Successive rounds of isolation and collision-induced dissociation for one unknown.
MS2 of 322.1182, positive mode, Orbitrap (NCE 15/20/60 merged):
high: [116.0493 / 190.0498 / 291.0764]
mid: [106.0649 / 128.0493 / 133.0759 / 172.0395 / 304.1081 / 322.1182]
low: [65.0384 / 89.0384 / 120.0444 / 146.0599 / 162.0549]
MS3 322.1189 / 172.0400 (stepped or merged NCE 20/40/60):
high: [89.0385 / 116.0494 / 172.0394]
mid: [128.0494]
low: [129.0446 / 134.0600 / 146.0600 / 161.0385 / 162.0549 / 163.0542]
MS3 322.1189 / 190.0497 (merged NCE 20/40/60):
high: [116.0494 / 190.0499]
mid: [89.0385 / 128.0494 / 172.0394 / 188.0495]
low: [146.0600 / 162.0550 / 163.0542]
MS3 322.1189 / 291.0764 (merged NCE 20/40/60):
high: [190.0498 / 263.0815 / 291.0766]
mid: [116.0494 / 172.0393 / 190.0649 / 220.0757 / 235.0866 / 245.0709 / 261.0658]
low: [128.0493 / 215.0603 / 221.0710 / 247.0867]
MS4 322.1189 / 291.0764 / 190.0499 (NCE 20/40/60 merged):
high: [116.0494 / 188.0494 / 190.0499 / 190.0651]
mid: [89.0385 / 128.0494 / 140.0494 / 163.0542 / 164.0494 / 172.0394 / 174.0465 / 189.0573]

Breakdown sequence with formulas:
C18H16N3O3+, minus C8H10N2O gives C10H6NO2+
C18H16N3O3+, minus CH5N gives C17H11N2O3+
Q: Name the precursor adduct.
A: [M+H]+
Q: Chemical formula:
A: C18H15N3O3
Q: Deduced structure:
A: CNC(=O)c1cccc(NC(=O)c2cc3ccccc3[nH]c2=O)c1
